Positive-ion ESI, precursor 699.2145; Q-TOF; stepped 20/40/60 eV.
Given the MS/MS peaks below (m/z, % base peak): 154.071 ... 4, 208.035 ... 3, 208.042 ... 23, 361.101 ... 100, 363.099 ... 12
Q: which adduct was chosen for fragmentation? [2M+Na]+. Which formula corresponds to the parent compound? C16H22N2O2S2. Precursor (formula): C32H44N4NaO4S4+. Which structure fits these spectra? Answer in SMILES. Cc1nc(C(C)(C)NS(=O)(=O)CCc2ccccc2)sc1C.
